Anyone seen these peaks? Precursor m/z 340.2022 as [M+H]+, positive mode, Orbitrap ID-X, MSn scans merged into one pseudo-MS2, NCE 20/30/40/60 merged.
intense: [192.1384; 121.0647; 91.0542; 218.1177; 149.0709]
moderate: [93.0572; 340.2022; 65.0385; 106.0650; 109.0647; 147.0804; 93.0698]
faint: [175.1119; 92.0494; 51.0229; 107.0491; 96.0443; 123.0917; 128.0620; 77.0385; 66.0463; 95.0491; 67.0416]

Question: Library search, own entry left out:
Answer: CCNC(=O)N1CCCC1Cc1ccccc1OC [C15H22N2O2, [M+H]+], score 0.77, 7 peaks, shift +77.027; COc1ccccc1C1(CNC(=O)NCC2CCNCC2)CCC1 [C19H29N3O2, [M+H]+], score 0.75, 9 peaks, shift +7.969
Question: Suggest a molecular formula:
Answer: C20H25N3O2
Question: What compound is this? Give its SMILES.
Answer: COc1ccccc1CC1CCCN1C(=O)NCCc1cccnc1
